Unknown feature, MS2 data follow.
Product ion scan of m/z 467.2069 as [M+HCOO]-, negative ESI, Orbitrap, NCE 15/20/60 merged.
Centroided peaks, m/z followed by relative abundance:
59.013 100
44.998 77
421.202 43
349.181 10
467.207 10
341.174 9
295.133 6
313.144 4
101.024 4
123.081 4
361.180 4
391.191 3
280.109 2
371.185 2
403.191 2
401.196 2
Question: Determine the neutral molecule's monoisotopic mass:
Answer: 422.2105
Question: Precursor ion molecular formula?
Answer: C24H32FO8-
Question: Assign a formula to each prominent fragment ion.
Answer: 421.202 C23H30FO6-; 349.181 C23H25O3-; 341.174 C21H25O4-; 313.144 C19H21O4-; 123.081 C8H11O-; 101.024 C4H5O3-; 59.013 C2H3O2-; 44.998 CHO2-
Question: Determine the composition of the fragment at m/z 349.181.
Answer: C23H25O3-
Question: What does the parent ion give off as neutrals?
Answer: CH2O2 (formic acid from the adduct) to 421.202
Question: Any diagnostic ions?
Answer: 59.013 = acetate or sugar cross-ring ion
Question: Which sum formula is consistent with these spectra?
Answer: C23H31FO6
Question: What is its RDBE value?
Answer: 8
Question: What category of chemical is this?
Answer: Lipids and lipid-like molecules > Steroids and steroid derivatives > Pregnane steroids
Question: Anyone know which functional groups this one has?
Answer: ester; ketone; alcohol; steroid-type tetracycle
Question: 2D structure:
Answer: C1(O)CC2(C)C(CCC2(O)C(=O)COC(C)=O)C2CCC3=CC(=O)CCC3(C)C12F
Question: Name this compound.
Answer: Fludrocortisone acetate
